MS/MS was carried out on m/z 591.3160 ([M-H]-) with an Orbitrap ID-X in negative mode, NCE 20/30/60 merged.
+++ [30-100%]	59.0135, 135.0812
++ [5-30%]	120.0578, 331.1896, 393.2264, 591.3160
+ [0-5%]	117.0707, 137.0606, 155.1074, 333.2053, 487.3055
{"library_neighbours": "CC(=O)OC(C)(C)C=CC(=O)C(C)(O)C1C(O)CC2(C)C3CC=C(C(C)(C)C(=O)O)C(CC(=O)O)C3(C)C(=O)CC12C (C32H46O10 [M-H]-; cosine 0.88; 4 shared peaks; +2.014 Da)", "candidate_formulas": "C32H48O10 (-2.5 ppm), C21H47ClF2N10O3S (+3.9 ppm), C32H42ClFN8 (+4.7 ppm); 181 CHNOPSFCl formulas within 5 ppm", "formula": "C32H48O10", "fragments": "393.2264 C22H33O6-; 333.2053 C20H29O4-; 331.1896 C20H27O4-; 155.1074 C9H15O2-; 135.0812 C9H11O-; 120.0578 C8H8O-; 59.0135 C2H3O2-", "rdbe": "9", "class": "Prenol lipids / Triterpenoids", "np_class": "Terpenoids; Triterpenoids; Cucurbitane triterpenoids", "smiles": "CC(=O)OC(C)(C)CCC(=O)C(C)(O)C1C(O)CC2(C)C3CC=C(C(C)(C)C(=O)O)C(CC(=O)O)C3(C)C(=O)CC12C", "reported_from": "Trichosanthes cucumeroides"}
